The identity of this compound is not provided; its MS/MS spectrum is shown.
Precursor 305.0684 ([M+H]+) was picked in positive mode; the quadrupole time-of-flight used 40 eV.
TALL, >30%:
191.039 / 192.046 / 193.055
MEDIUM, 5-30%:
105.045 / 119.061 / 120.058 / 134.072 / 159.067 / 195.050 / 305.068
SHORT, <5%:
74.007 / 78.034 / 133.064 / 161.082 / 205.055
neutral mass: 304.0606
precursor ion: C11H12F3N4OS+
fragments: 193.055 C8H9N4S+; 161.082 C8H9N4+; 78.034 C5H4N+
formula: C11H11F3N4OS
rdbe: 7
groups: alcohol, thioether, pyridine, trifluoromethyl
smiles: Cn1c(SCC(O)C(F)(F)F)nnc1-c1cccnc1
